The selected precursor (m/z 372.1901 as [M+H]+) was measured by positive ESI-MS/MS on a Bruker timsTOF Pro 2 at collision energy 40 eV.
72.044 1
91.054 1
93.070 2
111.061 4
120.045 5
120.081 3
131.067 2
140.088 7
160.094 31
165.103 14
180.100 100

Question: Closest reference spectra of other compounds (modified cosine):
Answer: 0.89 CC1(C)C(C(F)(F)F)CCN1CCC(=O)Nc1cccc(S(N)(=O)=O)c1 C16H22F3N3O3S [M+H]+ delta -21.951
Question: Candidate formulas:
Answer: C13H30FN5O2S2 (+0.9 ppm), C18H24F3N3O2 (+2.1 ppm), C16H29F3NO3P (-2.4 ppm), C17H35Cl2NOS (+3.2 ppm); 62 CHNOPSFCl formulas within 10 ppm
Question: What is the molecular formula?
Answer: C18H24F3N3O2
Question: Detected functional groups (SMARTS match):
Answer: amide, tertiary amine, benzene ring, pyrrolidine, trifluoromethyl
Question: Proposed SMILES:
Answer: CN(C)C(=O)c1cccc(NC(=O)CN2CCC(C(F)(F)F)C2(C)C)c1
